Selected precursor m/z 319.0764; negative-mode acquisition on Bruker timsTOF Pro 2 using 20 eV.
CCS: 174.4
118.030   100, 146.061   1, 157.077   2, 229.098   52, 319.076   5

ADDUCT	[M-H]-
FORMULA	C15H16N2O4S
SMILES	C1SCCC1(NC(=O)C(C)Oc1ccccc1C#N)C(=O)O
